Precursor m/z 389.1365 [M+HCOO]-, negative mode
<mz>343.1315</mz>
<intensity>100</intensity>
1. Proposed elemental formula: C19H16N6O
2. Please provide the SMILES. Cc1nc(-c2cccc(NC(=O)c3ccc(-n4ccnc4)cc3)c2)n[nH]1
3. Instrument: Orbitrap ID-X
4. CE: NCE 15
